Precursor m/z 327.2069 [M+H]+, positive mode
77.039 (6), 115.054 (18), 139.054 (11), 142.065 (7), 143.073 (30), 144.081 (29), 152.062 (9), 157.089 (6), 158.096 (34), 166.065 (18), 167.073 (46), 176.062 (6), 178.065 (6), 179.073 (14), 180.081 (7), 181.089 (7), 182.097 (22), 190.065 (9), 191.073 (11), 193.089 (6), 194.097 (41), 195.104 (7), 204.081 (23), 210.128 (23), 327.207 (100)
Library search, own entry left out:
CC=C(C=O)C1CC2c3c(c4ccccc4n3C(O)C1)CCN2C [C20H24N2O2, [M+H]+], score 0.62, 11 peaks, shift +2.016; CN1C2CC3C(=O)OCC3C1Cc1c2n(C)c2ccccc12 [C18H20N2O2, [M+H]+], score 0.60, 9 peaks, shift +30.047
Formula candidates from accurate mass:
C20H26N2O2 (+0.6 ppm), C13H26N8S (-1.5 ppm), C17H30ClF3 (+2.5 ppm), C17H27FN2O3 (-2.9 ppm), C18H31O3P (-4.5 ppm); 13 CHNOPSFCl formulas within 5 ppm
From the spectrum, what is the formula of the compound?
C20H26N2O2
Which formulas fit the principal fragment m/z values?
194.097 C14H12N+, 167.073 C12H9N+, 158.096 C11H12N+
npclassifier:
Alkaloids / Tryptophan alkaloids / Corynanthe type
Identify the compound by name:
Aritmina
Any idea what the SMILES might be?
C123CC4C(C5CC(C1N(C)c1ccccc12)N4C(O)C5CC)C3O
Which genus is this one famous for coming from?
Rauvolfia
Instrument:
Orbitrap ID-X, MSn scans merged into one pseudo-MS2
Energy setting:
NCE 20/40/60 merged
